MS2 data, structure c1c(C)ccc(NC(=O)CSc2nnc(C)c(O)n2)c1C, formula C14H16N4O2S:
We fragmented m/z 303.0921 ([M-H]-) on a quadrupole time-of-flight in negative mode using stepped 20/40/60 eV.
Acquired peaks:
peaks <- data.frame(mz = c(142.0081, 145.0772, 156.0237, 182.0027, 229.1102, 303.0914),
  intensity = c(121, 169, 69, 81, 1000, 105),
  label = c("C4H4N3OS-", NA, "C5H6N3OS-", "C6H4N3O2S-", NA, "C14H15N4O2S-"))
CCS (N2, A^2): 181.9
